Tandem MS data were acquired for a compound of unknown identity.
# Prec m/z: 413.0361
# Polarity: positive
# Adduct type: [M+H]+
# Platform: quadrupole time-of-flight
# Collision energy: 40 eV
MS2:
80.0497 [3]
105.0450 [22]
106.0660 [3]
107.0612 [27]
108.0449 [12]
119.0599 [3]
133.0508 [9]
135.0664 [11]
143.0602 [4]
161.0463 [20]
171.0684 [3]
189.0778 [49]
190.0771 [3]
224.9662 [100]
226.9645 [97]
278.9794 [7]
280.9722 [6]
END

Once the [M+H]+ adduct is accounted for, M = 413.0361 - 1.0073 = 412.0288 Da.
The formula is C17H13BrN6O2 (+1.2 ppm, RDBE 14).
Main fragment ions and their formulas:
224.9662 C8H6BrN2O+, loss of C9H8N4O
189.0778 C9H9N4O+, loss of C8H5BrN2O
161.0463 C7H5N4O+, loss of C10H9BrN2O
143.0602 C9H7N2+, loss of C8H7BrN4O2
135.0664 C6H7N4+, loss of C11H7BrN2O2
133.0508 C6H5N4+, loss of C11H9BrN2O2
119.0599 C7H7N2+, loss of C10H7BrN4O2
Which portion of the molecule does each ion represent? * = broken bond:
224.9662 *n1cnc2ccc(Br)cc2c1=O
189.0778 *CCC(=O)Nc1ccc2[nH]nnc2c1
161.0463 *C(=O)Nc1ccc2[nH]nnc2c1
135.0664 *Nc1ccc2[nH]nnc2c1
Hence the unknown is c1(Br)ccc2ncn(CCC(=O)Nc3ccc4[nH]nnc4c3)c(=O)c2c1, corresponding to C17H13BrN6O2.
